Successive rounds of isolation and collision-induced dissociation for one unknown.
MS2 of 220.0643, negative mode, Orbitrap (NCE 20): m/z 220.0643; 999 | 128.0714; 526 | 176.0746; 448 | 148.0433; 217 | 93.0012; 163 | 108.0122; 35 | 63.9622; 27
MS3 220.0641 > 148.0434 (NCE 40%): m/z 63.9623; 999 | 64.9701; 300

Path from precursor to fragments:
C8H14NO4S- -(C3H4O2)-> C5H10NO2S-
Q: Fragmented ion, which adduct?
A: [M-H]-
Q: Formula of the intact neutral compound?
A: C8H15NO4S
Q: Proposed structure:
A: CCS(=O)(=O)N1CCC(C(=O)O)CC1
Q: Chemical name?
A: 1-(ethylsulfonyl)piperidine-4-carboxylic acid
